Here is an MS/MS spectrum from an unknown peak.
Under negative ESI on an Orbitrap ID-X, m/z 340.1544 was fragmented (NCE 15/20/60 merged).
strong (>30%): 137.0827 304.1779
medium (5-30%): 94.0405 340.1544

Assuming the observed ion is [M+Cl]-, M is 340.1544 - 34.9694 = 305.1850 Da.
5 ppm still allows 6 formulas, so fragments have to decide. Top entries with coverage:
C15H23N5O2 -0.6 ppm, 100%
C15H31NOS2 +1.0 ppm, 51%
C10H24ClN9 +2.2 ppm, 51%
C14H27NO6 +3.8 ppm, 51%
C15H23N5O2 accounts for the largest share of fragment intensity and is selected (-0.6 ppm, RDBE 7).
Subformula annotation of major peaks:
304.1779 C15H22N5O2-, loss of hydrogen chloride (ClH)
137.0827 C6H9N4-, loss of C9H14ClNO2
94.0405 C4H4N3-, loss of C11H19ClN2O2
Observed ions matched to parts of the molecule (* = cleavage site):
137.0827 *N1CCC(c2ncn[nH]2)C1
Everything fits C(C)(=O)NC1(C(=O)N2CCC(c3ncn[nH]3)C2)CCCCC1, a C15H23N5O2 molecule.
